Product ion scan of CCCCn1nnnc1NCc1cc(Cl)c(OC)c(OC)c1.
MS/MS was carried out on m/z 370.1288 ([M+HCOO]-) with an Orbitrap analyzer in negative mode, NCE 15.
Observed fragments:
324.1233 100
42.0092 9
44.9977 9
